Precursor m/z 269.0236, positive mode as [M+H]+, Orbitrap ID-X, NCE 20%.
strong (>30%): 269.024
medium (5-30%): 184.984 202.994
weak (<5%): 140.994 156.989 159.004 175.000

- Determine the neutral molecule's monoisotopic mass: 268.0163
- What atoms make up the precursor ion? C11H13N2S3+
- Anyone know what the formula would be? C11H12N2S3
- Anyone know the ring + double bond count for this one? 7
- Substructures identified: thioether, thiophene, pyrimidine
- Assigned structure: CSc1nc2sc3c(c2c(=S)[nH]1)CCCC3
